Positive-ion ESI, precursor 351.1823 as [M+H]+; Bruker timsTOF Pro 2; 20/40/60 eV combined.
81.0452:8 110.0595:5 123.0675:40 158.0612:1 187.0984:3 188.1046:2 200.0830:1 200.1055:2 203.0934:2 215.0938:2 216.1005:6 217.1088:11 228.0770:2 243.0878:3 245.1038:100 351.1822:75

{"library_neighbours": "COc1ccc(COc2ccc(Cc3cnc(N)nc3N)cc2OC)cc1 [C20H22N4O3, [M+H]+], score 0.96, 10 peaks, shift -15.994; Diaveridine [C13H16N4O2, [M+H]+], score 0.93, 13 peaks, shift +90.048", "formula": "C20H22N4O2", "precursor_ion": "C20H23N4O2+", "fragments": "245.1038 C12H13N4O2+; 217.1088 C11H13N4O+; 187.0984 C10H11N4+; 123.0675 C5H7N4+", "smiles": "COc1cc(Cc2cnc(N)nc2N)ccc1OCc1ccc(C)cc1"}
